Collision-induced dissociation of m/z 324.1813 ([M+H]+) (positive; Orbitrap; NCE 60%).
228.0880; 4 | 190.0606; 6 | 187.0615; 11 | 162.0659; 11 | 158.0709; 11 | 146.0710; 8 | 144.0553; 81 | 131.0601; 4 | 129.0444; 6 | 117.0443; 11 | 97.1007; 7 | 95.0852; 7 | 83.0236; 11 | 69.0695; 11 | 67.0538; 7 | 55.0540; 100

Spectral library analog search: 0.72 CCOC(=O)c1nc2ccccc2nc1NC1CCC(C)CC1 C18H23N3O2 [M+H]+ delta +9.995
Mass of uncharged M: 323.1746
State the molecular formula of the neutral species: C18H21N5O
Which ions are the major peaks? 158.0709 C9H8N3+, 144.0553 C8H6N3+, 83.0236 C3H3N2O+, 69.0695 C5H9+, 55.0540 C4H7+
Please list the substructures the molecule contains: benzene ring
Name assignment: N-(CYCLOHEXYLMETHYL)-4-(5-METHYL-1,3,4-OXADIAZOL-2-YL)PHTHALAZIN-1-AMINE
Structure, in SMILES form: Cc1nnc(-c2nnc(NCC3CCCCC3)c3ccccc23)o1
